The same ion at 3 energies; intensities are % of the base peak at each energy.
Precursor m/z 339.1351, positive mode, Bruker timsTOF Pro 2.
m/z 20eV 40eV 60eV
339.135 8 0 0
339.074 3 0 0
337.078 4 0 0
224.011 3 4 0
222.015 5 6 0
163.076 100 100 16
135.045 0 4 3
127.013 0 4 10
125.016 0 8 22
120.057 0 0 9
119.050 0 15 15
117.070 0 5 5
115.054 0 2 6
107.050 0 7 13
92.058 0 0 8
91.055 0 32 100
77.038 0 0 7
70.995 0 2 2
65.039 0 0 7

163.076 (C10H11O2+) dominates at low energy and 91.055 (C7H7+) at high energy.
1. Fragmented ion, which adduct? [M+H]+
2. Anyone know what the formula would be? C19H18N2O4
3. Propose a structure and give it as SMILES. N#Cc1ccccc1OCC(=O)NCCc1ccc2c(c1)OCCO2
